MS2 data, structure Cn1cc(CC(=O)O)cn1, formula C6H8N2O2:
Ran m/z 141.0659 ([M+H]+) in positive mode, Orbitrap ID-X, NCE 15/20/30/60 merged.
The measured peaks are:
strong (>30%): 141.0657 [C6H9N2O2+] 95.0602 [C5H7N2+]
medium (5-30%): 54.0336 68.0492 42.0337 55.0414
weak (<5%): 86.0036 66.0335 [C4H4N+]
